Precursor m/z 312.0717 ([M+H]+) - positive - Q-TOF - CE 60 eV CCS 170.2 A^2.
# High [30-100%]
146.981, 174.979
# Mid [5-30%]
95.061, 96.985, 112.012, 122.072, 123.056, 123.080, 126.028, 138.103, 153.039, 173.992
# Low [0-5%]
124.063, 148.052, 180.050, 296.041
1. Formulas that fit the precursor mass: C9H18ClN5OS2 (+0.9 ppm), C13H13NO8 (+1.0 ppm), C14H12ClF2N3O (+2.3 ppm); 59 CHNOPSFCl formulas within 10 ppm
2. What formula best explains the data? C14H12ClF2N3O
3. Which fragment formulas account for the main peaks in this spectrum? 173.992 C7H3ClF2N+; 146.981 C6H2ClF2+; 112.012 C6H2F2+
4. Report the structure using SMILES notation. CC(C)c1ncc(NC(=O)c2cc(F)c(F)cc2Cl)cn1
5. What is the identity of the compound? 2-chloro-4,5-difluoro-N-[2-(propan-2-yl)pyrimidin-5-yl]benzamide
